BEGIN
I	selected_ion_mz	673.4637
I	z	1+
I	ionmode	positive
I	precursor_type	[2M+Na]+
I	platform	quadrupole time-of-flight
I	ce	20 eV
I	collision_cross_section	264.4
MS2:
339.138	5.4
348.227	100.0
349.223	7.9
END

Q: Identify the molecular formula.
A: C17H31N3O3
Q: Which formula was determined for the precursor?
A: C34H62N6NaO6+
